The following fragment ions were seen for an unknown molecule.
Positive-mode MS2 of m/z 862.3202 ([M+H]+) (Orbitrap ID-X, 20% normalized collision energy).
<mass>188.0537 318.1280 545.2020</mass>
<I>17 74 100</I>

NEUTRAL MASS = 861.3132
PRECURSOR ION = C43H47F3N7O7S+
FORMULA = C43H46F3N7O7S
GROUPS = amide; alcohol; aniline nitrogen; benzene ring; pyrrolidine; thiazole; pyrimidine
SMILES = Cc1ncsc1-c1ccc(CNC(=O)C2CC(O)CN2C(=O)C(NC(=O)COCCOc2ccc(-c3cc(Nc4ccc(OC(F)(F)F)cc4)ncn3)cc2)C(C)(C)C)cc1
